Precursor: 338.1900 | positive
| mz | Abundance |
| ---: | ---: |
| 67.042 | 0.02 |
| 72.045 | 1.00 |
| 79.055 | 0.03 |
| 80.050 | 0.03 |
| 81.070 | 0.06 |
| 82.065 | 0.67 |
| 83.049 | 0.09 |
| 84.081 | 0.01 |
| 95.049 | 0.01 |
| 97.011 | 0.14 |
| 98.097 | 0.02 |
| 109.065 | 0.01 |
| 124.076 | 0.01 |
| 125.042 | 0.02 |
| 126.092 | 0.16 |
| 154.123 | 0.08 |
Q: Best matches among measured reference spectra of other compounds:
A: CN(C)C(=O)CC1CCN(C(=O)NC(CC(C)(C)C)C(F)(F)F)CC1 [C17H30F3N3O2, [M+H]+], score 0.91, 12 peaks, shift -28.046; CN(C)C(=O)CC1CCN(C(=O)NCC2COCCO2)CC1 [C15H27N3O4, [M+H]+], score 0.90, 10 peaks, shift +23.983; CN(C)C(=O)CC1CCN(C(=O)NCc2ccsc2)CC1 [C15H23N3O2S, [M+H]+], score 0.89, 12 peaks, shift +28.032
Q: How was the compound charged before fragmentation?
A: [M+H]+
Q: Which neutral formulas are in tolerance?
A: C17H27N3O2S (+1.0 ppm), C14H26ClF2N5 (-5.2 ppm), C14H31N3O2S2 (-9.0 ppm), C12H25F2N7S (-9.8 ppm); 28 CHNOPSFCl formulas within 10 ppm
Q: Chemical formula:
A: C17H27N3O2S
Q: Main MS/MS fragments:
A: 154.123 C9H16NO+, 126.092 C7H12NO+, 97.011 C5H5S+, 83.049 C5H7O+, 82.065 C5H8N+, 81.070 C6H9+, 80.050 C5H6N+, 72.045 C3H6NO+
Q: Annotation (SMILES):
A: CC(Cc1cccs1)NC(=O)N1CCC(CC(=O)N(C)C)CC1
Q: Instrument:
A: Bruker timsTOF Pro 2
Q: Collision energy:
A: 60 eV
Q: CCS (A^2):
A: 175.6
